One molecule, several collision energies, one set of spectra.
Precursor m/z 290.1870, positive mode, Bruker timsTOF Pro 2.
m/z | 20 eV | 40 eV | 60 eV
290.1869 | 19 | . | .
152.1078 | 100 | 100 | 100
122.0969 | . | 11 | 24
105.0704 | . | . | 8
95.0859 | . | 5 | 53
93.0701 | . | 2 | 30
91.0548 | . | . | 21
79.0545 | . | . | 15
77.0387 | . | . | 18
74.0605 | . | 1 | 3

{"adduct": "[M+H]+", "fragments": "152.1078 C9H14NO+, 122.0969 C8H12N+, 95.0859 C7H11+, 93.0701 C7H9+, 91.0548 C7H7+, 79.0545 C6H7+, 77.0387 C6H5+", "formula": "C16H23N3O2", "smiles": "C1CCC(c2noc(CN3CC4C5CCC(O5)C4C3)n2)C1", "name": "4-[(3-cyclopentyl-1,2,4-oxadiazol-5-yl)methyl]-10-oxa-4-azatricyclo[5.2.1.0,2,6]decane"}
